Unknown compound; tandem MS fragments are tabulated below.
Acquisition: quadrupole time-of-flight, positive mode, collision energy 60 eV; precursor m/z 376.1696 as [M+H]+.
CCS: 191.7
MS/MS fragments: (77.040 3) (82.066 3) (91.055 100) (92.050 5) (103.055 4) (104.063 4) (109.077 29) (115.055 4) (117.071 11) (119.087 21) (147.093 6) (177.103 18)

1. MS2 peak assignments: 177.103 C10H13N2O+, 147.093 C9H11N2+, 119.087 C9H11+, 117.071 C9H9+, 109.077 C6H9N2+, 104.063 C8H8+, 103.055 C8H7+, 91.055 C7H7+
2. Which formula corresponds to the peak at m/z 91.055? C7H7+
3. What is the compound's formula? C19H25N3O3S
4. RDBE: 9
5. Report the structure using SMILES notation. CCCc1ccc(S(=O)(=O)NC2(c3noc(C4CC4)n3)CCCC2)cc1
